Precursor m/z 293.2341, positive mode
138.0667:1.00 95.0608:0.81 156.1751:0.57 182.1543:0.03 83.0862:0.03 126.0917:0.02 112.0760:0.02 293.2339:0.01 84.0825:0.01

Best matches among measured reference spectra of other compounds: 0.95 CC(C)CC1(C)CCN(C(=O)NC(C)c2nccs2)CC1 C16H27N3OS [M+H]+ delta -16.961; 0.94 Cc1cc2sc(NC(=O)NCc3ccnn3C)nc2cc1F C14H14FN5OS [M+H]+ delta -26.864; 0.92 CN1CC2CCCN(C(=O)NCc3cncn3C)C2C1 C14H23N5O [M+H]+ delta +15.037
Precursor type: [M+H]+
Possible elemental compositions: C16H28N4O (+1.8 ppm), C13H29FN4O2 (-2.2 ppm), C14H33N2O2P (-3.9 ppm), C15H32O5 (+6.3 ppm), C9H25FN10 (+7.0 ppm); 7 CHNOPSFCl formulas within 10 ppm
Formula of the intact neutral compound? C16H28N4O
Give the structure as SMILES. C1CCCN(C(=O)NCc2nccn2C)C1CCC(C)C
Instrument: Bruker timsTOF Pro 2
Energy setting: 20/40/60 eV combined
Collision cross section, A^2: 177.9
